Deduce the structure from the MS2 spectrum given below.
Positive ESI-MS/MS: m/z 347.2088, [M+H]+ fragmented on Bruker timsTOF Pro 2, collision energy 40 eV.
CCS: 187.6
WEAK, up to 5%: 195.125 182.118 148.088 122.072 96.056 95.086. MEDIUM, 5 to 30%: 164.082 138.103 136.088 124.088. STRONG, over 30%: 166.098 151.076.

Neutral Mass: 346.2005
Precursor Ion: C18H27N4O3+
Fragments: 166.098 C8H12N3O+; 151.076 C9H11O2+; 136.088 C7H10N3+
Formula: C18H26N4O3
Rdbe: 8
Groups: amide; furan
Smiles: CCc1cc(C(=O)N(C)CC2OCCC2c2nc(C)n[nH]2)oc1CC
